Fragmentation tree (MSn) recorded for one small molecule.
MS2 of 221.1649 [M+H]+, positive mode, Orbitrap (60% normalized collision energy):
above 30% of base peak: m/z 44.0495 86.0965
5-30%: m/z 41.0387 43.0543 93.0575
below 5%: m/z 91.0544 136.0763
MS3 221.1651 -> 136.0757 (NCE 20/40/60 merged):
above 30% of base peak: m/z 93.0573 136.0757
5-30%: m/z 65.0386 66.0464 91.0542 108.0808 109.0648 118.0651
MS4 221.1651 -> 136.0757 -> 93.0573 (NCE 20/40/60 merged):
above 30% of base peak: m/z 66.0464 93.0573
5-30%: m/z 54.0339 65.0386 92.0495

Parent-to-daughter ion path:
C13H21N2O+ -(C5H11N)-> C8H10NO+ -(C2H3O)-> C6H7N+
Formula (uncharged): C13H20N2O. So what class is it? Organic acids and derivatives > Carboxylic acids and derivatives > Amino acids, peptides, and analogues. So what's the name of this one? prilocaine. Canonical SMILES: CCCNC(C)C(=O)Nc1ccccc1C.
